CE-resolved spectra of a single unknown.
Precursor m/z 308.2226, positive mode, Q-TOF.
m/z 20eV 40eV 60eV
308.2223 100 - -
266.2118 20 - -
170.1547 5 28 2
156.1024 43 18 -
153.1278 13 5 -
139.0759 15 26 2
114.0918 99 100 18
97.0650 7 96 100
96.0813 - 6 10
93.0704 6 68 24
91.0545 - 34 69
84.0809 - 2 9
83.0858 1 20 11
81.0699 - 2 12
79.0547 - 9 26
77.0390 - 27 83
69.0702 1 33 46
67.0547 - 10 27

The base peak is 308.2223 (C18H30NO3+) when the collision energy is low and 97.0650 (C6H9O+) when it is high.
adduct: [M+H-NH3]+
fragments: 266.2118 C16H28NO2+, 170.1547 C10H20NO+, 156.1024 C8H14NO2+, 153.1278 C10H17O+, 139.0759 C8H11O2+, 114.0918 C6H12NO+, 97.0650 C6H9O+, 93.0704 C7H9+
formula: C18H32N2O3
smiles: C1(C)(C)CCCC(CC(=O)NC(CC(N)=O)C2CCOCC2)C1
